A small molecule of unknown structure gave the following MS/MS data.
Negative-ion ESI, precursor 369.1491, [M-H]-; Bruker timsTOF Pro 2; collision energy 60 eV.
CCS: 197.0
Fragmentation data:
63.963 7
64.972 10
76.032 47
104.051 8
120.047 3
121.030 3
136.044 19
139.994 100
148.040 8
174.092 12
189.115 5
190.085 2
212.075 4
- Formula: C17H26N2O5S
- Functional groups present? carboxylic acid; amide; sulfonamide; benzene ring
- Structure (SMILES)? CCN(CC)S(=O)(=O)c1ccc(C(=O)NC(C(=O)O)C(C)(C)C)cc1
